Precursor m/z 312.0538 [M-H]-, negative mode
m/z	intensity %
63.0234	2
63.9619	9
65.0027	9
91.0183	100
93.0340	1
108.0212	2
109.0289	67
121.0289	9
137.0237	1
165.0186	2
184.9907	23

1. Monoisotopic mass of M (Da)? 313.0620
2. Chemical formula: C13H15NO6S
3. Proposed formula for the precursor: C13H14NO6S-
4. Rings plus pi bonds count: 7
5. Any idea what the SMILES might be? CC1CCC(C(=O)O)N1S(=O)(=O)c1ccc2c(c1)OCO2
6. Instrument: Orbitrap ID-X
7. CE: NCE 60
